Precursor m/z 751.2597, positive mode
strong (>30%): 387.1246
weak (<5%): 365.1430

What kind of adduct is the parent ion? [2M+Na]+
Exact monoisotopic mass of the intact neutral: 364.1347
Give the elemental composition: C17H18F2N4O3
Precursor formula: C34H36F4N8NaO6+
MS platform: Bruker timsTOF Pro 2
Energy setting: 40 eV
CCS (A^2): 265.0
